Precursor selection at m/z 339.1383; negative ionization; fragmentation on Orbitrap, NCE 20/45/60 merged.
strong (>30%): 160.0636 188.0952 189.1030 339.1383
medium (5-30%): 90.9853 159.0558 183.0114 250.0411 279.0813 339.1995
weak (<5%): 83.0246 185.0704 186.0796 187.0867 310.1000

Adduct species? [M-H]-
Monoisotopic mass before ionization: 340.1457
Formula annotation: C16H24N2O4S
Structure, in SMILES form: O=S(=O)(CCOC(C)C)Nc1ccc2c(c1)CCC(=O)N2CC
